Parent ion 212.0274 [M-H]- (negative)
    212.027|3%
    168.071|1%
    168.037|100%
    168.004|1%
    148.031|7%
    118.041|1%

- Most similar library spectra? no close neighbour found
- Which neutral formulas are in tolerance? C13H8ClN (+0.7 ppm), C8H5F2N3O2 (-1.4 ppm), C5H12ClN3O2S (+3.8 ppm), C11H4FN3O (+3.9 ppm), C10H9ClFNO (-4.7 ppm); 6 CHNOPSFCl formulas within 5 ppm
- What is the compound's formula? C8H5F2N3O2
- RDB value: 7
- Structural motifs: carboxylic acid, pyridine
- Which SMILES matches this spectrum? O=C(O)c1ccc2nnc(C(F)F)n2c1
- Instrument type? Orbitrap ID-X
- Collision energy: 20% (normalized)
